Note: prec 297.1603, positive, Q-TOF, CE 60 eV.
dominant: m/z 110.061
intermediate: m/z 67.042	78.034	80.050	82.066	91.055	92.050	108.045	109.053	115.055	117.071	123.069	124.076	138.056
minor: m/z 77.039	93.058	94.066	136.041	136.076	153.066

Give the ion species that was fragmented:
[M+H]+
From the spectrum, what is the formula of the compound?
C18H20N2O2
Key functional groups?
amide, benzene ring, pyridine, piperidine
Structure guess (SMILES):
Cn1ccc(C(=O)N2CCC(c3ccccc3)CC2)cc1=O
